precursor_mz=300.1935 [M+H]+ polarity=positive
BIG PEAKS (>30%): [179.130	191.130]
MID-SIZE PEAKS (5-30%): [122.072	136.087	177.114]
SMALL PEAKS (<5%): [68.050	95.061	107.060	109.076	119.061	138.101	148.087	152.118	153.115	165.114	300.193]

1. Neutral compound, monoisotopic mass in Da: 299.1858
2. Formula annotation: C15H21N7
3. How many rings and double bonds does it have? 9
4. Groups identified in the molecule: pyrimidine
5. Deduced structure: Cc1cc(N(C)C)nc(N2CCn3c(nnc3C3CC3)C2)n1
6. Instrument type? Bruker timsTOF Pro 2
7. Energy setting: 40 eV
8. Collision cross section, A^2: 174.6
